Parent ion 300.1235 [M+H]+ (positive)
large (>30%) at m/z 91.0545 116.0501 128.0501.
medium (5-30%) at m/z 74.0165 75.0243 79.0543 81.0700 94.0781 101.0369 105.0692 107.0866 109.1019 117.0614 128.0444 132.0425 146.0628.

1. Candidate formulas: C17H17NO4 (+1.6 ppm), C12H17F4NO3 (+5.9 ppm), C18H18FNS (+6.1 ppm), C14H21NO4S (-9.7 ppm); 34 CHNOPSFCl formulas within 10 ppm
2. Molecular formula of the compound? C17H17NO4
3. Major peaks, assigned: 128.0501 C9H6N+; 116.0501 C8H6N+; 107.0866 C8H11+; 105.0692 C8H9+; 91.0545 C7H7+; 79.0543 C6H7+; 75.0243 C6H3+; 74.0165 C6H2+
4. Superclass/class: Benzenoids / Benzene and substituted derivatives
5. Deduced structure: CC1=CC(C)C2C(=O)N(c3ccc(C(=O)O)cc3)C(=O)C2C1
6. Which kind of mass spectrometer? Bruker timsTOF Pro 2
7. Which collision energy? 60 eV
8. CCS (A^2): 170.0
